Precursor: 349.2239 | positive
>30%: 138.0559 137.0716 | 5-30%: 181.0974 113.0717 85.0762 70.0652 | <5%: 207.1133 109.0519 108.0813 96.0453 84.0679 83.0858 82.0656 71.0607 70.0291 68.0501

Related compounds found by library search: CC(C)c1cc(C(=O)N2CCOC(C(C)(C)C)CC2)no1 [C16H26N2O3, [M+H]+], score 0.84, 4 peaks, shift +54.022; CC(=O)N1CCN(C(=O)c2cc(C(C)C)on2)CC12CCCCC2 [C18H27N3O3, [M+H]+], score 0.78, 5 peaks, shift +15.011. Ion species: [M+H]+. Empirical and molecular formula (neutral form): C18H28N4O3. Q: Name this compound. N-cyclohexyl-4-[5-(propan-2-yl)-1,2-oxazole-3-carbonyl]piperazine-1-carboxamide. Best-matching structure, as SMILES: CC(C)c1cc(C(=O)N2CCN(C(=O)NC3CCCCC3)CC2)no1. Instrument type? Bruker timsTOF Pro 2. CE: 60 eV. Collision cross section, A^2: 186.8.
